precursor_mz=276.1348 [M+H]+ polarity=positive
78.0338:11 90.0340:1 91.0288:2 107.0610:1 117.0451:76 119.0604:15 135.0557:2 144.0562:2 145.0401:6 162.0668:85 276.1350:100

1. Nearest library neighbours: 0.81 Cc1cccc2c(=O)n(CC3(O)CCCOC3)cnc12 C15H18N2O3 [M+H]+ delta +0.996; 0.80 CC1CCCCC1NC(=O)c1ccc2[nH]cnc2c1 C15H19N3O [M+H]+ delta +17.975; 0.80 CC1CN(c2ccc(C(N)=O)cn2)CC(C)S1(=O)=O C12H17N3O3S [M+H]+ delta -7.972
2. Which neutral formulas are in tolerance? C14H17N3O3 (+1.9 ppm), C12H19F2N3S (+2.7 ppm), C9H17F4N3O2 (+6.7 ppm), C12H14FN7 (-7.1 ppm); 16 CHNOPSFCl formulas within 10 ppm
3. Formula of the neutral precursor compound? C14H17N3O3
4. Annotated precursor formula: C14H18N3O3+
5. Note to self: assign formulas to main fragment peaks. 162.0668 C8H8N3O+, 119.0604 C7H7N2+, 117.0451 C7H5N2+
6. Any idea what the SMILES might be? c1c(C(=O)NC(C)(C)CCC(=O)O)ccc2nccn12
7. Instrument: Bruker timsTOF Pro 2
8. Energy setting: 20/40/60 eV combined
9. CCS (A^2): 166.1
